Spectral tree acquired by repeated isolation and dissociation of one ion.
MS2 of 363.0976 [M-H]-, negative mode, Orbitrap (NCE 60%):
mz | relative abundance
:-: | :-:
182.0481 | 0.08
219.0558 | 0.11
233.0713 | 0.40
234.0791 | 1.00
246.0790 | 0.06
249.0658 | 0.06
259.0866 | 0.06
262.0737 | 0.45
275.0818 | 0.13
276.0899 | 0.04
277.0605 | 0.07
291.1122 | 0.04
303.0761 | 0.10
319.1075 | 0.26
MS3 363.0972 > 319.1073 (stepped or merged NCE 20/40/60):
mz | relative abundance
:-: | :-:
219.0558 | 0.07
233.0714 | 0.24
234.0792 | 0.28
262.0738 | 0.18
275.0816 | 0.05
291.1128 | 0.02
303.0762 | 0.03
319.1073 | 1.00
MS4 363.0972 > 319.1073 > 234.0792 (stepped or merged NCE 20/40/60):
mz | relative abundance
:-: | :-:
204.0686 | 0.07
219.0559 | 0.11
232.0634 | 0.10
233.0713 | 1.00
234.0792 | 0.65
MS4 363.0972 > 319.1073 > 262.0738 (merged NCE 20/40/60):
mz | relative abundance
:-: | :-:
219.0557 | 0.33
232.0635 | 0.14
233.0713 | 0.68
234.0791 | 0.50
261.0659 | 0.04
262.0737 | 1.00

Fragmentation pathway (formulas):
C20H15N2O5- -(CO2)-> C19H15N2O3- -(C4H5O2)-> C15H10N2O-
C20H15N2O5- -(CO2)-> C19H15N2O3- -(C3H5O)-> C16H10N2O2-
- Formula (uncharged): C20H16N2O5
- Which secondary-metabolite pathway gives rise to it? Alkaloids; Tryptophan alkaloids; Pyrroloquinoline alkaloids
- Resolved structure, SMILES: CCC1(O)C(=O)OCc2c1cc1n(c2=O)Cc2cc3cc(O)ccc3nc2-1
- Compound: 10-Hydroxycamptothecin
